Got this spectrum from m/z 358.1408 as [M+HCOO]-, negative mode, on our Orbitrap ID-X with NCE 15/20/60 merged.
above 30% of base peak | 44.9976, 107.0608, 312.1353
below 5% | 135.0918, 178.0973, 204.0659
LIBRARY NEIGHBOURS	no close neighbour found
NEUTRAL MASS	313.1426
CANDIDATE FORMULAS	C17H19N3O3 (-0.1 ppm), C8H21FN7O3P (-0.5 ppm), C11H20N7O2P (+3.2 ppm), C11H25Cl2N5O (-3.3 ppm), C12H28ClN3S2 (+4.1 ppm); 17 CHNOPSFCl formulas within 5 ppm
FORMULA	C17H19N3O3
FRAGMENTS	312.1353 C17H18N3O3-; 107.0608 C6H7N2-; 44.9976 CHO2-
SMILES	Cc1nc2c([nH]1)CC(C(=O)NCc1ccc3c(c1)OCO3)CC2
